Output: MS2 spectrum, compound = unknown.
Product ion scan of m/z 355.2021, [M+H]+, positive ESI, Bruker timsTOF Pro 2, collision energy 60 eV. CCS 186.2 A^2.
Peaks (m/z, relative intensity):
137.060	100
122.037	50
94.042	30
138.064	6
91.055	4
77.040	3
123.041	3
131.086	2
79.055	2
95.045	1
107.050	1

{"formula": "C21H26N2O3", "smiles": "CCOc1ccc(CNC(=O)NC2Cc3ccccc3C2C)cc1OC"}
